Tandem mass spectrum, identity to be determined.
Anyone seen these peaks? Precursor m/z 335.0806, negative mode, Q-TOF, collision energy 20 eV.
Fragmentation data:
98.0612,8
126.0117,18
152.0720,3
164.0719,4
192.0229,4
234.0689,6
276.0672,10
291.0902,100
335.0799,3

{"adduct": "[M-H]-", "formula": "C16H17ClN2O4", "groups": "carboxylic acid, amide, lactam, benzene ring, aryl chloride", "smiles": "c1(N2CCC(N(C)C(=O)C3(C(=O)O)CC3)C2=O)ccccc1Cl"}
